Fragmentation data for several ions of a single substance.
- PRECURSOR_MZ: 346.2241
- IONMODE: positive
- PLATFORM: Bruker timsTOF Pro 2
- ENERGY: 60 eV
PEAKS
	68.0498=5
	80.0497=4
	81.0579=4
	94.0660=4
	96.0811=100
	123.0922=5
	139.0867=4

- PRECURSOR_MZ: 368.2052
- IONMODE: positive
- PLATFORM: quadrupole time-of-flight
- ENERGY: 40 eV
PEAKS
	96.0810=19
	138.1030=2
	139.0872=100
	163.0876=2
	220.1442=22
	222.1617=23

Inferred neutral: 345.2168 from 346.2241 as [M+H]+; 345.2160 from 368.2052 as [M+Na]+
Q: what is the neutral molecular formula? C18H27N5O2
Interpreted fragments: from the [M+H]+ precursor, 123.0922 C7H11N2+, 96.0811 C6H10N+, 94.0660 C6H8N+, 81.0579 C5H7N+, 68.0498 C4H6N+
Proposed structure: n1nc(C2CCC2)oc1C1CCCCN1Cc1noc(C(C)(C)C)n1
